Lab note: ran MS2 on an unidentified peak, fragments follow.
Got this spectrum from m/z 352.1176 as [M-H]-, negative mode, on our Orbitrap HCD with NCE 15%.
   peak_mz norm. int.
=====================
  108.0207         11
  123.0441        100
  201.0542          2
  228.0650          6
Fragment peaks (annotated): 228.0650 C13H10NO3-; 123.0441 C7H7O2-; 108.0207 C6H4O2-
What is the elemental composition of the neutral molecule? C20H19NO5
What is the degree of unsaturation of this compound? 12
Propose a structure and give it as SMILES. COC(=O)c1ccc(C(=O)NCC#CCOc2ccccc2OC)cc1
